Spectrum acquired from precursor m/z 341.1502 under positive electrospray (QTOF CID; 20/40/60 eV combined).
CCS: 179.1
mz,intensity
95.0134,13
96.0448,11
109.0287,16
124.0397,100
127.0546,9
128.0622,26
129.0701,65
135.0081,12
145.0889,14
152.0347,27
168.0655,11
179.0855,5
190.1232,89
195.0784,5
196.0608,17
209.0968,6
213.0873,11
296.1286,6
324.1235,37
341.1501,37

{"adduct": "[M+H]+", "neutral_mass": "340.1423", "fragments": "190.1232 C12H16NO+; 129.0701 C10H9+; 124.0397 C6H6NO2+", "formula": "C19H20N2O4", "smiles": "c12ccccc1CCC21CN(C(=O)c2ccoc2CC(N)=O)CCO1"}
